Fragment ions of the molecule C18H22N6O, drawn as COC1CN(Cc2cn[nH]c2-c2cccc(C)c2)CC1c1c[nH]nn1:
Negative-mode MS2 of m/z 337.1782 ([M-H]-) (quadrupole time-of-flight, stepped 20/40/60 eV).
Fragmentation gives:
LESS ABUNDANT, 5-30%: 108.057 [C5H6N3-],135.068 [C6H7N4-]
ABUNDANT, 30-100%: 167.094 [C7H11N4O-]
Collision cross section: 185.2
